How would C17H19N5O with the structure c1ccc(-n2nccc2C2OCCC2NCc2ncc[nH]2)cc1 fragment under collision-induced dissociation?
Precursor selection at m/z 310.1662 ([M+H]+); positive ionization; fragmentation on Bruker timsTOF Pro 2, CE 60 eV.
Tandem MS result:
**high** 167.0737 [C12H9N+],130.0660,81.0462 [C4H5N2+],157.0770 [C10H9N2+],117.0588
**mid** 145.0767 [C9H9N2+],77.0397 [C6H5+]
